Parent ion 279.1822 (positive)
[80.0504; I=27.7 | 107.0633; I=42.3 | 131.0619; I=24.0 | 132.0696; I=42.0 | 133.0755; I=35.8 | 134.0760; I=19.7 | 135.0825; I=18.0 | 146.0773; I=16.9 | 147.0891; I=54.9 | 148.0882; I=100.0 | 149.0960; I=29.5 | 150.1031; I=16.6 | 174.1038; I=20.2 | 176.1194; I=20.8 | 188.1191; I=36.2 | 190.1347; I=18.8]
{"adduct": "[M+H]+", "candidate_formulas": "C14H22N4O2 (+2.3 ppm), C12H27N2O3P (-3.6 ppm), C14H30OS2 (+4.0 ppm); 8 CHNOPSFCl formulas within 10 ppm", "formula": "C14H22N4O2", "fragments": "188.1191 C11H14N3+, 148.0882 C8H10N3+, 133.0755 C8H9N2+, 132.0696 C8H8N2+, 131.0619 C8H7N2+", "groups": "amide, primary amine, pyridine, morpholine", "smiles": "Cc1nc(N2CCOCC2)ccc1NC(=O)C(C)(C)N", "instrument": "Bruker timsTOF Pro 2", "collision_energy": "60 eV", "ccs": "172.0"}
